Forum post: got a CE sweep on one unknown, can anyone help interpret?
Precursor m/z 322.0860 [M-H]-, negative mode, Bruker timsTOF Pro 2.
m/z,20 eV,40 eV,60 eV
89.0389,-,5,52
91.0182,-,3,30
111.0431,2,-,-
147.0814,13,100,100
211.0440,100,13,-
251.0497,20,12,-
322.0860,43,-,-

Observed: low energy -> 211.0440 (C10H11O3S-) base peak; high energy -> 147.0814 (C10H11O-) base peak.
formula	C14H17N3O4S
smiles	CC1(C)Cc2cccc(S(=O)(=O)Nc3noc(CC)n3)c2O1
name	N-(5-ethyl-1,2,4-oxadiazol-3-yl)-2,2-dimethyl-2,3-dihydro-1-benzofuran-7-sulfonamide
